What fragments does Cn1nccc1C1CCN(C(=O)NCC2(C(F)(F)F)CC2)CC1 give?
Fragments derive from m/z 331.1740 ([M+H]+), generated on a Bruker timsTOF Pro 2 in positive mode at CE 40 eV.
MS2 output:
192.114	43	C10H14N3O+
166.134	100	C9H16N3+
164.082	27	C8H10N3O+
149.108	27	C9H13N2+
121.077	15	C7H9N2+
95.061	20	C5H7N2+
84.081	88	C5H10N+
83.061	10	C4H7N2+
